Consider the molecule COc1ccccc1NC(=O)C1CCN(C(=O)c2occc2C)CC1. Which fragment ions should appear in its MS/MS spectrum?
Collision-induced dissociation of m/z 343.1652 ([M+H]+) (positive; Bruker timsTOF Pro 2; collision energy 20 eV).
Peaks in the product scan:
major [over 30%]:
220.0975 [C12H14NO3+], 192.1023 [C11H14NO2+]
moderate [5 to 30%]:
109.0291 [C6H5O2+], 112.0764 [C6H10NO+], 343.1658 [C19H23N2O4+]
minor [up to 5%]:
138.0557 [C7H8NO2+], 124.0764 [C7H10NO+], 261.1239 [C14H17N2O3+]
